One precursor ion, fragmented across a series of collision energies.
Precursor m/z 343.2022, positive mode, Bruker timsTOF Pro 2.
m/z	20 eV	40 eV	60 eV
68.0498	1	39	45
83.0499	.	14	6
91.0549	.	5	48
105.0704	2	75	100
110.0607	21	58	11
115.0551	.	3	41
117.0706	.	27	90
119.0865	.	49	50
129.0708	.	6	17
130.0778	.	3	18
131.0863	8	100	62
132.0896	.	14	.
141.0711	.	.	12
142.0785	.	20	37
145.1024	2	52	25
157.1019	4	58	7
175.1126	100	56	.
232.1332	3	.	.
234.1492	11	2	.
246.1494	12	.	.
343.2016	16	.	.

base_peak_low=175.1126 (C12H15O+); base_peak_high=105.0704 (C8H9+)
adduct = [M+H]+
fragments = 246.1494 C15H20NO2+; 234.1492 C14H20NO2+; 175.1126 C12H15O+; 157.1019 C12H13+; 145.1024 C11H13+; 142.0785 C11H10+; 141.0711 C11H9+; 131.0863 C10H11+
formula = C20H26N2O3
smiles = Cc1ccccc1C1(C(=O)N(C)Cc2c(C)noc2C)CCOCC1
